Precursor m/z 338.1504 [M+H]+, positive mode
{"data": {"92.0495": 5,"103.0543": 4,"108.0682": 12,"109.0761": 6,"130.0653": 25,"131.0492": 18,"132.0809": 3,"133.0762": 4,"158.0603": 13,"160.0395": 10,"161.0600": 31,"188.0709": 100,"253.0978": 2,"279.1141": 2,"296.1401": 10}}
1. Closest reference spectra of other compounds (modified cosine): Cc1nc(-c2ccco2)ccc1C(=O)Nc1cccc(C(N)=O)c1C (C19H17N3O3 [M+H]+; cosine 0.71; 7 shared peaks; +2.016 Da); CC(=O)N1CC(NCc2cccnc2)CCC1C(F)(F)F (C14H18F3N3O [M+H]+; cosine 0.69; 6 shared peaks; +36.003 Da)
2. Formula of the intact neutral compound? C19H19N3O3
3. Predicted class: Organoheterocyclic compounds / Benzodiazepines
4. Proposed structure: CC(=O)N1N=C(c2ccc(N)cc2)c2cc3c(cc2CC1C)OCO3
5. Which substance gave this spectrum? Talampanel
6. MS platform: Orbitrap ID-X
7. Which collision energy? NCE 60
